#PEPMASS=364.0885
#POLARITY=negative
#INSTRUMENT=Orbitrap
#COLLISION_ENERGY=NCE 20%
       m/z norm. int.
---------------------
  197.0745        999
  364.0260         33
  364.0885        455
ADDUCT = [M-H]-
CANDIDATE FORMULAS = C9H24ClN5O4S2 (-0.1 ppm), C17H20ClN3O2S (-1.9 ppm), C16H9F2N9 (+2.4 ppm), C10H20ClN9S2 (-3.8 ppm), C15H19ClF3N3S (+4.8 ppm); 58 CHNOPSFCl formulas within 5 ppm
FORMULA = C17H20ClN3O2S
SMILES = Cc1ccc(NC(=O)Cc2csc(NC(=O)C(C)(C)C)n2)cc1Cl
